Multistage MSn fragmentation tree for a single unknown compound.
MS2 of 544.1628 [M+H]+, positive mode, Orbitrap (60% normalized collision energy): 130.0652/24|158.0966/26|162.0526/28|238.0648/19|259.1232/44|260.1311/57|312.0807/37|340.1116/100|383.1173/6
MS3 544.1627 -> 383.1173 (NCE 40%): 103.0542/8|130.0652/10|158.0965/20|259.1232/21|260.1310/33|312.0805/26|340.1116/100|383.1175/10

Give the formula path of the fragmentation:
C26H25F3N5O3S+ -(C7H6F3N)-> C19H19N4O3S+
FORMULA: C26H24F3N5O3S
SMILES: NS(=O)(=O)c1ccc(-n2nc(CCCNC(=O)Nc3ccc(C(F)(F)F)cc3)cc2-c2ccccc2)cc1
NAME: PTUPB
